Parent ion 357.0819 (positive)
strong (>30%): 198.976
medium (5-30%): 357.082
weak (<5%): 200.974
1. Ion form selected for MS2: [M+H]+
2. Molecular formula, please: C15H21BrN2O3
3. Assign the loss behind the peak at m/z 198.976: C7H14N2O2
4. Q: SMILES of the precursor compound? COCC1(C(N)=O)CCCN1Cc1ccc(OC)cc1Br
5. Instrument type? Bruker timsTOF Pro 2
6. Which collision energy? 20 eV
7. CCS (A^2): 170.9
